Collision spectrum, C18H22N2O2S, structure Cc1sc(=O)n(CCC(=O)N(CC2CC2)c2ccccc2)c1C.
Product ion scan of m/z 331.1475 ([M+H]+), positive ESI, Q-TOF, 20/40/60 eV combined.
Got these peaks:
87.027 43
106.066 50 C7H8N+
114.038 162 C5H8NS+
130.033 502 C5H8NOS+
142.033 173 C6H8NOS+
148.076 39 C9H10NO+
148.112 34 C10H14N+
184.043 999 C8H10NO2S+
186.040 53
202.123 92 C13H16NO+
331.148 24 C18H23N2O2S+
